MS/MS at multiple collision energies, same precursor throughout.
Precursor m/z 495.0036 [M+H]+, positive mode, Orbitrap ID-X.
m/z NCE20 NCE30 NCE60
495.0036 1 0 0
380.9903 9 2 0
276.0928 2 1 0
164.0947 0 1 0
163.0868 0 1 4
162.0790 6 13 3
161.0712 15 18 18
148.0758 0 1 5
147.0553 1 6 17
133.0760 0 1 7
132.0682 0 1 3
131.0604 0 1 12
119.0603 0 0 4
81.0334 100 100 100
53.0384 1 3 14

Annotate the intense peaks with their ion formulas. 162.0790 C9H10N2O+, 161.0712 C9H9N2O+, 147.0553 C8H7N2O+, 131.0604 C8H7N2+, 81.0334 C5H5O+, 53.0384 C4H5+
Give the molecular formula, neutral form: C20H19BrN2O4S2
Which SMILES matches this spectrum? O=S(=O)(NN=Cc1ccc(OC)c(CSCc2ccco2)c1)c1ccc(Br)cc1
